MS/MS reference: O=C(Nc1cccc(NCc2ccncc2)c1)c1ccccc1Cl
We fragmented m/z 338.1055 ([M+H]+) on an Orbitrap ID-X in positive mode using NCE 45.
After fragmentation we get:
m/z = 80.0493; y = 46
m/z = 93.0572; y = 100
m/z = 109.0521; y = 2
m/z = 138.9944; y = 94
m/z = 147.0552; y = 2
m/z = 183.0916; y = 4
m/z = 198.1025; y = 10
m/z = 199.1103; y = 9
m/z = 211.0866; y = 92
m/z = 246.0555; y = 3
m/z = 259.0633; y = 18
m/z = 338.1053; y = 8
